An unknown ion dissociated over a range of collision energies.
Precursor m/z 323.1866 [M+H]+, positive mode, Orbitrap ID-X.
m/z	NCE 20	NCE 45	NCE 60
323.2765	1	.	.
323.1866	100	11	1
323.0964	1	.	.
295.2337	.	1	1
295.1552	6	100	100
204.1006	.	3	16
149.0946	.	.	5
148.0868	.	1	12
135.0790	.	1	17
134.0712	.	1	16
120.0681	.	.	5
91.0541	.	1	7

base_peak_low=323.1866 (C19H23N4O+); base_peak_high=295.1552 (C17H19N4O+)
Q: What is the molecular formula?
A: C19H22N4O
Q: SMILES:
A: O=C1CN(c2cc(C3CCC3)ncn2)CCN1Cc1ccccc1
